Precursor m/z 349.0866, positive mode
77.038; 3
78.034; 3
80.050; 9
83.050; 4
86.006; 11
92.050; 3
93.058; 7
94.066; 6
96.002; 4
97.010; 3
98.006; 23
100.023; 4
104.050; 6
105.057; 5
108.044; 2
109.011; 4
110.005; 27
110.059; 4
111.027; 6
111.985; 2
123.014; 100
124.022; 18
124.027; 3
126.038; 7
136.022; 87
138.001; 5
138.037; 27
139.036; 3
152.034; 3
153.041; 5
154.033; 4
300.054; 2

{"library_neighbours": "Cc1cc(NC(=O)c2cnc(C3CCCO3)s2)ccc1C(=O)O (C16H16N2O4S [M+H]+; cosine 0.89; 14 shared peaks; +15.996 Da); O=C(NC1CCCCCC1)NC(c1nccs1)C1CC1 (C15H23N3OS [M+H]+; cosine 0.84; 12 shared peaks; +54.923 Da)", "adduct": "[M+H]+", "neutral_mass": "348.0780", "formula": "C16H16N2O5S", "smiles": "c1cc(C(=O)O)cc(OC)c1NC(=O)c1cnc(C2CCCO2)s1", "instrument": "Bruker timsTOF Pro 2", "collision_energy": "60 eV", "ccs": "187.9"}
